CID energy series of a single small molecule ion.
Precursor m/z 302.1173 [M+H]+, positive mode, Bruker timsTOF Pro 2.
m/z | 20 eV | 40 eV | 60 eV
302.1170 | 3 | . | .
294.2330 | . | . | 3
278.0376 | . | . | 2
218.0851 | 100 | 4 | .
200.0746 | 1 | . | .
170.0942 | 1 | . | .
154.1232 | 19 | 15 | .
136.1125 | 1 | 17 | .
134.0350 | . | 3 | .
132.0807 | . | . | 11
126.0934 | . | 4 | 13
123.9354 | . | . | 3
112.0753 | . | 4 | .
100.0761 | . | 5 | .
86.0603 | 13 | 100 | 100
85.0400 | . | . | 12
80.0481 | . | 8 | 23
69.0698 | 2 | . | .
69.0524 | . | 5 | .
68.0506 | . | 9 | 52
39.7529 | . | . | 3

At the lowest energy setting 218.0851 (C9H16NO3S+) is the base peak; at the highest, 86.0603 (C4H8NO+) is.
1. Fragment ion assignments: 218.0851 C9H16NO3S+; 86.0603 C4H8NO+; 85.0400 C3H5N2O+; 68.0506 C4H6N+
2. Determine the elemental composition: C12H19N3O4S
3. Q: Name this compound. (3S,5R)-1-(2-cyclopropylethanesulfonyl)-5-(3-methyl-1,2,4-oxadiazol-5-yl)pyrrolidin-3-ol
4. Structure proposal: Cc1noc(C2CC(O)CN2S(=O)(=O)CCC2CC2)n1
